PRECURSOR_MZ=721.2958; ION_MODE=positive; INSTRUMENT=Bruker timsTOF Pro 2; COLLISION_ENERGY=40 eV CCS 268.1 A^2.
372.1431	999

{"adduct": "[2M+Na]+", "neutral_mass": "349.1539", "formula": "C19H19N5O2", "fragments": "372.1431 C19H19N5NaO2+"}
